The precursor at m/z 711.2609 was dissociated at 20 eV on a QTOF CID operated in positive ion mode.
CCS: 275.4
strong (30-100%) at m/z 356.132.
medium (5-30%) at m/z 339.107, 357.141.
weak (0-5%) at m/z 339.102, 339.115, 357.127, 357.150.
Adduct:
[2M+H]+
Neutral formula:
C15H16F3N5O2
Which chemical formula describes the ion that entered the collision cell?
C30H33F6N10O4+
